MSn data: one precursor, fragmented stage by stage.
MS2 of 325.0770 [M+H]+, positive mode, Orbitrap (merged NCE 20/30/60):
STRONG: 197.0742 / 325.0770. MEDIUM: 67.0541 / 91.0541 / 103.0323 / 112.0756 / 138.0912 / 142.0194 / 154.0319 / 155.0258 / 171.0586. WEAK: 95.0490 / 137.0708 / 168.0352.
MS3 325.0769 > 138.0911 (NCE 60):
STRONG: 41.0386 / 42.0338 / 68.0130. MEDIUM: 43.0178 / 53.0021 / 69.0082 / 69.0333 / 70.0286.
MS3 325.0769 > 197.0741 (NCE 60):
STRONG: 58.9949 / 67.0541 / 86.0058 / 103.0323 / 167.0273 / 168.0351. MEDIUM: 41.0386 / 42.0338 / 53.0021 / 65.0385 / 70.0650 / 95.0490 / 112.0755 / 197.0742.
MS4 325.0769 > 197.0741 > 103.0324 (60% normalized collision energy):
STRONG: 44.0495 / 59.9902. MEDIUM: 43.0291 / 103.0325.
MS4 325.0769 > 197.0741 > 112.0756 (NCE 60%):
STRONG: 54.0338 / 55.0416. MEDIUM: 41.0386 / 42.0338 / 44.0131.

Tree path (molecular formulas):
C15H18ClN2O2S+ -(C6H5ClO)-> C9H13N2OS+
Give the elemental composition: C15H17ClN2O2S
SMILES: CCCc1cc(=O)nc(SCCOc2ccc(Cl)cc2)[nH]1
